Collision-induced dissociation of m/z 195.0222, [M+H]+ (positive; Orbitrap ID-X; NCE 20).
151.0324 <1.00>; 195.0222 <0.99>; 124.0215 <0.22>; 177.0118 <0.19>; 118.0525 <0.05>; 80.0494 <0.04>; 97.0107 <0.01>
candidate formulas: C8H6N2O2S (-0.4 ppm), C7H8ClFO3 (+1.7 ppm), C6H8FO4P (+2.6 ppm), C8H3F5 (-2.9 ppm)
formula: C8H6N2O2S
fragments: 177.0118 C8H5N2OS+, 151.0324 C7H7N2S+
neutral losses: H2O (water) to 177.0118; CO2 (carbon dioxide) to 151.0324
smiles: O=C(O)c1ccc(-c2ccn[nH]2)s1
